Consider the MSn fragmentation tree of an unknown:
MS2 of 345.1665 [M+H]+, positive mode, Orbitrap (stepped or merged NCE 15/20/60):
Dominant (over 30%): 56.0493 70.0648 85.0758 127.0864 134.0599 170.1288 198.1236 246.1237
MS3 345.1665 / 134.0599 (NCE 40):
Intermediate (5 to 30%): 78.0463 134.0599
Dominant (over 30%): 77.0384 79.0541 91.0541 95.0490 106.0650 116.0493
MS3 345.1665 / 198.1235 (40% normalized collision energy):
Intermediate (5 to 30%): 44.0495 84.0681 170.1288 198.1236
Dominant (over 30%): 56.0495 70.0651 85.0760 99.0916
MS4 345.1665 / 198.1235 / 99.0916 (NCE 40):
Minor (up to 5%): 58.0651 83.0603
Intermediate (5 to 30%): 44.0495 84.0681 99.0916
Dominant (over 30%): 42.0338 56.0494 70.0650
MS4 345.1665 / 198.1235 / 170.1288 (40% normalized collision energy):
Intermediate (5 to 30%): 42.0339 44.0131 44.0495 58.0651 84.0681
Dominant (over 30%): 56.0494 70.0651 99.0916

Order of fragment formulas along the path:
C16H21N6O3+, minus C7H5N3O gives C9H16N3O2+, minus C4H5NO2 gives C5H11N2+
C16H21N6O3+, minus C7H5N3O gives C9H16N3O2+, minus CO gives C8H16N3O+
Question: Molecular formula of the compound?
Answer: C16H20N6O3
Question: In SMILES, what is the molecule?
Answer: CCNC(=O)N1CCN(C(=O)Cn2nnc3ccccc3c2=O)CC1
